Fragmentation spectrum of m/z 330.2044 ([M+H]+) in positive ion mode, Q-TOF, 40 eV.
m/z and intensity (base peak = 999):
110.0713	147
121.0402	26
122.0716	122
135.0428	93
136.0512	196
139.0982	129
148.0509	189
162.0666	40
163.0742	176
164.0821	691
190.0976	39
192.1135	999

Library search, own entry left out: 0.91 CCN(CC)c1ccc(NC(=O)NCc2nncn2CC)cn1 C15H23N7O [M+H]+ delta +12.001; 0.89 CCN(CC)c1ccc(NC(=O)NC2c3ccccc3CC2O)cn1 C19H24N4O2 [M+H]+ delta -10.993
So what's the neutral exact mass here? 329.1964
From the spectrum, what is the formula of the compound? C16H23N7O
Can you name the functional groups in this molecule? urea; pyridine
Molecular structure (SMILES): CCN(CC)c1ccc(NC(=O)NCc2nncn2C2CC2)cn1
